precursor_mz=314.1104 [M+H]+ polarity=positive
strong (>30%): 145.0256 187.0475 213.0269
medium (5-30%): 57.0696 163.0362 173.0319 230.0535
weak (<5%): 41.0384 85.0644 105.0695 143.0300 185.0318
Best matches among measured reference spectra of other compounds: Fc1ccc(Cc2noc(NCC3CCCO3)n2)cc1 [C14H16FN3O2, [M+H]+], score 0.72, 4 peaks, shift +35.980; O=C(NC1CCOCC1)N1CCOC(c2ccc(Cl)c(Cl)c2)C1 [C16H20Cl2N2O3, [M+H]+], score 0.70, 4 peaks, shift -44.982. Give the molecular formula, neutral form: C14H14F3N3O2. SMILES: CCCCC(=O)Nc1nnc(-c2ccc(C(F)(F)F)cc2)o1. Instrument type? Orbitrap ID-X. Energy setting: 60% (normalized).
